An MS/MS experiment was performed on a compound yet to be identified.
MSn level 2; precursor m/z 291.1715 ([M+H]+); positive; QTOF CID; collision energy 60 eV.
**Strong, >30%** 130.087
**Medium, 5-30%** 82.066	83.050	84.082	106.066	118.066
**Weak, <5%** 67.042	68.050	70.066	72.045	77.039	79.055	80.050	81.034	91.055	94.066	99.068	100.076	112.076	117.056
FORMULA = C16H22N2O3
SMILES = C1C(O)CN(CC(=O)N2CCCc3ccccc32)C1CO
NAME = 2-[(2S,4R)-4-hydroxy-2-(hydroxymethyl)pyrrolidin-1-yl]-1-(1,2,3,4-tetrahydroquinolin-1-yl)ethan-1-one
